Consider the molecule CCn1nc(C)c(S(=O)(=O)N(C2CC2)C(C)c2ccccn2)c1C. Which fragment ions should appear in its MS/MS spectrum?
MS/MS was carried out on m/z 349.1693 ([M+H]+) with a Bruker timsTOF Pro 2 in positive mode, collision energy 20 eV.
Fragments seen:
SMALL (up to 5%): 161.108 [C10H13N2+]
MEDIUM (5 to 30%): 349.170 [C17H25N4O2S+], 244.112 [C10H18N3O2S+], 171.059 [C7H11N2OS+], 162.115 [C10H14N2+], 225.069 [C10H13N2O2S+]
LARGE (over 30%): 106.066 [C7H8N+], 187.054 [C7H11N2O2S+]
CCS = 178.1
